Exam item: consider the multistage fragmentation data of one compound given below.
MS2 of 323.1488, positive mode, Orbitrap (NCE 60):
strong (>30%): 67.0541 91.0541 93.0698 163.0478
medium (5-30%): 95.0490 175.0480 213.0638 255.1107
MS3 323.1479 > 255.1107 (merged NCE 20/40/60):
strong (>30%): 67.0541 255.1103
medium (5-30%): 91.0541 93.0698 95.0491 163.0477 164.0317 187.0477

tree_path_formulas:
C16H18F3N4+ -(C3H4N2)-> C13H14F3N2+
Q: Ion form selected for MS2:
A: [M+H]+
Q: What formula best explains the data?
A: C16H17F3N4
Q: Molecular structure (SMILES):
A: FC(F)(F)c1ccnc(N2C3CCC2CC(n2cccn2)C3)c1
